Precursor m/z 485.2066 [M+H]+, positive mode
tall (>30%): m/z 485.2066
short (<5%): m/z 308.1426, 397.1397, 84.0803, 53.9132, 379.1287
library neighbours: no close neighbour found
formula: C29H28N2O5
smiles: CCOc1ccc2c(c1)c(=O)c(C(=O)c1ccc(CC)cc1)cn2CC(=O)Nc1ccccc1OC
instrument: Orbitrap ID-X
collision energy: 20% (normalized)
